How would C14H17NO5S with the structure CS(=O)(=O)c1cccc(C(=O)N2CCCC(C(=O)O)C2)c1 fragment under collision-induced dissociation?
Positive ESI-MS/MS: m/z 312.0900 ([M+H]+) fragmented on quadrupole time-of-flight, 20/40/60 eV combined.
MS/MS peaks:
155.017:10[C7H7O2S+] 183.013:100[C8H7O3S+] 266.086:25[C13H16NO3S+] 294.080:34[C14H16NO4S+] 312.091:17[C14H18NO5S+]
CCS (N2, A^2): 172.0
